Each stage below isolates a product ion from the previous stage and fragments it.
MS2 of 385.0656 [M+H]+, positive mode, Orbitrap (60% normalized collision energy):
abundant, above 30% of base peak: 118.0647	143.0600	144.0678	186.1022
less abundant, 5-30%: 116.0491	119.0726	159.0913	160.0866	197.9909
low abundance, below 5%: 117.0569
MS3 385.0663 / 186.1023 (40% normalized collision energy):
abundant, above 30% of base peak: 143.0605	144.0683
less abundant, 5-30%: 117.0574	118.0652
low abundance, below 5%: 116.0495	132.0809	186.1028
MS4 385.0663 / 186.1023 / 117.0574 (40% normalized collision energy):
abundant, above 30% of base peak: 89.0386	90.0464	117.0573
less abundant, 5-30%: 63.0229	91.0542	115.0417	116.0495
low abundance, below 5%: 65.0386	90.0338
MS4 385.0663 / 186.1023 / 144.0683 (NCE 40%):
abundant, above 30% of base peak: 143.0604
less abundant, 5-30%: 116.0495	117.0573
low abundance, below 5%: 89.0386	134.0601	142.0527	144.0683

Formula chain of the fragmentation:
C18H18BrN4O+, minus C7H6BrNO gives C11H12N3+, minus C3H5N2 gives C8H7N+
C18H18BrN4O+, minus C7H6BrNO gives C11H12N3+, minus C2H4N gives C9H8N2+
1. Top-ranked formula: C18H17BrN4O
2. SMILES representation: CC(Nc1ccc(Br)cc1)C(=O)NN=Cc1c[nH]c2ccccc12
